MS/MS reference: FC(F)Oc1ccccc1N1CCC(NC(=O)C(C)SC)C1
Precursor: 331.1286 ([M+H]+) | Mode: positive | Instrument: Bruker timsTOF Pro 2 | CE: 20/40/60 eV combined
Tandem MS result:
[75.027, 24]
[77.039, 3]
[120.045, 4]
[124.057, 4]
[132.045, 4]
[133.053, 4]
[134.060, 3]
[144.082, 5]
[152.051, 8]
[170.055, 6]
[172.076, 51]
[192.083, 4]
[212.089, 23]
[229.115, 3]
[291.117, 8]
[331.130, 100]
Collision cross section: 169.6
